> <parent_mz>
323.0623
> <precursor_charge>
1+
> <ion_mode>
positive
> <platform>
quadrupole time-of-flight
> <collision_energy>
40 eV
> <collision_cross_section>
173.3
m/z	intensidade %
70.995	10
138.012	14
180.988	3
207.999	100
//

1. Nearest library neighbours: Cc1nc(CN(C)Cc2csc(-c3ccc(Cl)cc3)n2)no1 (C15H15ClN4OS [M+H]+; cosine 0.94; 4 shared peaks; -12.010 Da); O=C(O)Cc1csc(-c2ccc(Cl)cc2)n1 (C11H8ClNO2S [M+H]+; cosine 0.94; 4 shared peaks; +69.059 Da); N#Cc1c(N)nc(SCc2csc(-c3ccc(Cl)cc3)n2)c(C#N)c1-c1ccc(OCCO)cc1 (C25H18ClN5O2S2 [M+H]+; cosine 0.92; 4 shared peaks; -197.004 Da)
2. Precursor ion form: [M+H]+
3. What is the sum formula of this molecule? C15H15ClN2O2S
4. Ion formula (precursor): C15H16ClN2O2S+
5. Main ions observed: 207.999 C10H7ClNS+
6. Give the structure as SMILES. O=C(O)C1CCCN1Cc1csc(-c2ccc(Cl)cc2)n1
